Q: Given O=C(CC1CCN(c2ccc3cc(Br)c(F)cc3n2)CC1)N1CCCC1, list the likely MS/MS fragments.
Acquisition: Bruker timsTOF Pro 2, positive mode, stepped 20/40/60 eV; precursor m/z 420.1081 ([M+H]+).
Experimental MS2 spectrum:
mz,intensity,formula
72.081,18,C4H10N+
83.050,8,C5H7O+
98.061,23,C5H8NO+
180.139,30,C11H18NO+
252.977,7,C10H7BrFN2+
305.009,35,C14H11BrFN2+
349.036,21,C16H15BrFN2O+
420.110,100,C20H24BrFN3O+
Ion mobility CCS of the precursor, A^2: 190.7
